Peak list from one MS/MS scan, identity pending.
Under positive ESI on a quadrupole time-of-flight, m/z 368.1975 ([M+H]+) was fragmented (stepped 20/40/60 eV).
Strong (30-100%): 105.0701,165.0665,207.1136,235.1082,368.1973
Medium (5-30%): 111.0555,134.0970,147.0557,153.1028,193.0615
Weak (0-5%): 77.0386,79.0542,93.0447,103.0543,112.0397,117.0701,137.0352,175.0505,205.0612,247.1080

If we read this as [M+H]+, the neutral should be 368.1975 - 1.0073 = 367.1902 Da.
Of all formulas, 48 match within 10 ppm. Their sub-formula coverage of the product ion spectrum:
C14H25N9OS -0.1 ppm, 98%
C18H26FN3O4 -1.4 ppm, 100%
C21H25N3O3 +1.7 ppm, 100%
C16H26ClN7O +4.1 ppm, 94%
C18H29N3O3S -7.5 ppm, 100%
Result: C21H25N3O3 (+1.7 ppm, RDBE 11). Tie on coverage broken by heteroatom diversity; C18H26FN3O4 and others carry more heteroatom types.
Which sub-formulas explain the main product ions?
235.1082 C12H15N2O3+, loss of C9H11N
207.1136 C11H15N2O2+, loss of C10H11NO
193.0615 C9H9N2O3+, loss of C12H17N
165.0665 C8H9N2O2+, loss of C13H17NO
153.1028 C8H13N2O+, loss of C13H13NO2
147.0557 C8H7N2O+, loss of C13H19NO2
134.0970 C9H12N+, loss of C12H14N2O3
111.0555 C5H7N2O+, loss of C16H19NO2
105.0701 C8H9+, loss of C13H17N3O3
Suggested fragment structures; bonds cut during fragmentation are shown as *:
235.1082 *C(=O)CC(*)C(=O)Nc1ccc(=O)n(CCC)c1
165.0665 *CCn1cc(NC(*)=O)ccc1=O
153.1028 *Nc1ccc(=O)n(CCC)c1
134.0970 *CN(*)CCc1ccccc1
Solution: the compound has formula C21H25N3O3 and SMILES CCCn1cc(NC(=O)C2CC(=O)N(CCc3ccccc3)C2)ccc1=O.
